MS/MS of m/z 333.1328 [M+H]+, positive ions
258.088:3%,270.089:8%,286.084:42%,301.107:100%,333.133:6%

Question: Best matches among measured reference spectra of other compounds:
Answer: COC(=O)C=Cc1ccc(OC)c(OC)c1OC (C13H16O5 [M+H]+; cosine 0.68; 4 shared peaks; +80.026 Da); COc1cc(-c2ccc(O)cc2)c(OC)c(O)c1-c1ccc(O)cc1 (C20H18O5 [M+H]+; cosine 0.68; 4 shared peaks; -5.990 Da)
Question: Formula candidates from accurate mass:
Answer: C14H24F4S2 (-0.1 ppm), C13H27Cl2FN2S (-0.2 ppm), C13H21ClN4O4 (+1.2 ppm), C18H20O6 (-1.4 ppm), C11H25FN2O4S2 (+4.7 ppm); 35 CHNOPSFCl formulas within 5 ppm
Question: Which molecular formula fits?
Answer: C18H20O6
Question: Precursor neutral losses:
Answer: CH4O (methanol) to 301.107
Question: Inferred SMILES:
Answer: COC(=O)c1ccc(OC)c(-c2c(OC)cc(OC)cc2OC)c1
Question: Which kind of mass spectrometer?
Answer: Orbitrap ID-X
Question: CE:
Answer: NCE 30
